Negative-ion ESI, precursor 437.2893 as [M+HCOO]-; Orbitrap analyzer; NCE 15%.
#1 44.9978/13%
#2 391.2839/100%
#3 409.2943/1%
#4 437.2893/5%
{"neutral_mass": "392.2927", "candidate_formulas": "C22H39F3O2 (+2.2 ppm), C22H42F2OS (-3.4 ppm), C24H40O4 (-4.0 ppm); 9 CHNOPSFCl formulas within 5 ppm", "formula": "C24H40O4", "name": "Hyodeoxycholic acid", "smiles": "CC(CCC(=O)O)C1CCC2C3CC(O)C4CC(O)CCC4(C)C3CCC12C"}
